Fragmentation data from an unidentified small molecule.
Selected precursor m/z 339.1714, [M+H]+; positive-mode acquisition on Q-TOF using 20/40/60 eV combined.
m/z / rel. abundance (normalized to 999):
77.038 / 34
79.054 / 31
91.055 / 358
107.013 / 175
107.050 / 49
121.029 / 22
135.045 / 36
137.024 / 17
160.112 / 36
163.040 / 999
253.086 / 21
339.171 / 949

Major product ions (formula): 163.040 C9H7O3+, 160.112 C11H14N+, 107.050 C7H7O+, 107.013 C6H3O2+, 91.055 C7H7+. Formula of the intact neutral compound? C20H22N2O3. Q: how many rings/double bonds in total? 11. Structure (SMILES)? O=C(NC1CCN(Cc2ccccc2)C1)c1cccc2c1OCCO2.
